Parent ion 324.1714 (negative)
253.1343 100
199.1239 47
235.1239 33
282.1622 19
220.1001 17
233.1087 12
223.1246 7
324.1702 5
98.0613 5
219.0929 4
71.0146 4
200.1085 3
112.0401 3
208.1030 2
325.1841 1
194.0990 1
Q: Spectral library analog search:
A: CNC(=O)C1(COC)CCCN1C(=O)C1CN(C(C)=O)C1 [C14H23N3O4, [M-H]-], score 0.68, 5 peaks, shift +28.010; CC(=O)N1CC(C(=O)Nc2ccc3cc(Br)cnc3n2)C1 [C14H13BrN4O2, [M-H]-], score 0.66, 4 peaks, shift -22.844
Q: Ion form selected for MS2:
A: [M-H]-
Q: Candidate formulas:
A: C19H23N3O2 (-1.1 ppm), C10H25FN7O2P (-1.4 ppm), C14H24ClN7 (+1.6 ppm), C11H25ClFN7O (-2.0 ppm), C12H20FN9O (+3.7 ppm); 27 CHNOPSFCl formulas within 10 ppm
Q: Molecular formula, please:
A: C19H23N3O2
Q: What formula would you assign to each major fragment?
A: 282.1622 C17H20N3O-, 253.1343 C16H17N2O-, 235.1239 C16H15N2-, 220.1001 C15H12N2-, 199.1239 C13H15N2-
Q: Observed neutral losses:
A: C2H2O (ketene) to 282.1622
Q: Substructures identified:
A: amide; benzene ring; pyridine
Q: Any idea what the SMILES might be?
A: c1cccc2nc(C)c(C(C)C)c(NC(=O)C3CN(C(C)=O)C3)c12
Q: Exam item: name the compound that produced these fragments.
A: 1-acetyl-N-[2-methyl-3-(propan-2-yl)quinolin-4-yl]azetidine-3-carboxamide
Q: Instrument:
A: Bruker timsTOF Pro 2
Q: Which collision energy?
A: 40 eV
Q: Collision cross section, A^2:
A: 193.4
